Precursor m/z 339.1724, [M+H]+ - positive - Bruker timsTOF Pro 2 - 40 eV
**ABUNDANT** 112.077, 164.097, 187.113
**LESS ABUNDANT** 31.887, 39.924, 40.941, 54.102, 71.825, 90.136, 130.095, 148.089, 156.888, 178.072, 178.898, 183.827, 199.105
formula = C17H23FN2O4
precursor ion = C17H24FN2O4+
groups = amide, methoxy, benzene ring, pyrrolidine, aryl fluoride
smiles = COCC1(C(N)=O)CCCN1C(=O)C(C)(C)Oc1ccc(F)cc1
